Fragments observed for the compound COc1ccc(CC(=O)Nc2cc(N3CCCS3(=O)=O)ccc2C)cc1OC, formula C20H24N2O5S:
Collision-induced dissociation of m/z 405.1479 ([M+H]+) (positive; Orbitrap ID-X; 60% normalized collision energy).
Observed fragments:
strong (>30%): 135.0916 [C8H11N2+] 151.0753 [C9H11O2+]
medium (5-30%): 146.0838 [C9H10N2+] 161.1073 [C10H13N2+]
weak (<5%): 107.0490 [C7H7O+] 107.0728 [C7H9N+] 144.0807 [C10H10N+] 227.0850 [C10H15N2O2S+]
